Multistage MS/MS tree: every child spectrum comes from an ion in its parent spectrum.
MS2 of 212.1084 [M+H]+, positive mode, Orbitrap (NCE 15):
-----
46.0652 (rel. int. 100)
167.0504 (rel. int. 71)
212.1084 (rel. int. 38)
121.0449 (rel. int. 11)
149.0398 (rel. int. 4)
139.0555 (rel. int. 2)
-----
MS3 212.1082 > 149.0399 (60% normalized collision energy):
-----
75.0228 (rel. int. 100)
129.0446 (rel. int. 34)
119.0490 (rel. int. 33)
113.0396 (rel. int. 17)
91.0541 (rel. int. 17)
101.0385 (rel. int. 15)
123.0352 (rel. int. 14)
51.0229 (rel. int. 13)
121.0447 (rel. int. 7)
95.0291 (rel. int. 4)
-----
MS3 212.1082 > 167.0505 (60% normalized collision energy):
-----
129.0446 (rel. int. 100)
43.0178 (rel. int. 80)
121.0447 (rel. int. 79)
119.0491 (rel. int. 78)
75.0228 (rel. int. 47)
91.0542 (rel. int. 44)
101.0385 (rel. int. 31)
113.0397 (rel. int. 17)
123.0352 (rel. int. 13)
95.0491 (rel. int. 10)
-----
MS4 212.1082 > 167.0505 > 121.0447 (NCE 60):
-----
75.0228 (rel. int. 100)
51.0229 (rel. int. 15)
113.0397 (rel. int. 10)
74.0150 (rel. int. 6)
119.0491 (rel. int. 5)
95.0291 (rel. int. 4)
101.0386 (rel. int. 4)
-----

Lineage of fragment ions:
C11H15FNO2+ -(C2H9NO)-> C9H6FO+
C11H15FNO2+ -(C2H7N)-> C9H8FO2+ -(CH2O2)-> C8H6F+
FORMULA	C11H14FNO2
SMILES	CN(C)C(C)(C(=O)O)c1ccc(F)cc1
